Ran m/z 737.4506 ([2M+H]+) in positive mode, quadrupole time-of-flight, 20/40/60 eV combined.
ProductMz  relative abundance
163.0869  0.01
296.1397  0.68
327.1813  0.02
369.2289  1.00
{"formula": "C21H28N4O2", "groups": "amide, benzene ring, pyrimidine", "smiles": "Cc1ncc(C(=O)Nc2ccc(C)c(C(=O)N(C)C(C)C)c2)c(C(C)C)n1"}
